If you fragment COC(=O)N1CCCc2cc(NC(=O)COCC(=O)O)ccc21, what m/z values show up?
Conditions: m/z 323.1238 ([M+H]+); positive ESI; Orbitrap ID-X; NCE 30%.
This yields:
strong (>30%): 219.1127 187.0864 277.1183 217.0971 147.0915 263.1025 207.1126
medium (5-30%): 175.0865 245.0919 206.1048 259.1070 323.1220 215.0815
weak (<5%): 89.0232 187.0493 159.0911 231.1128 291.0977
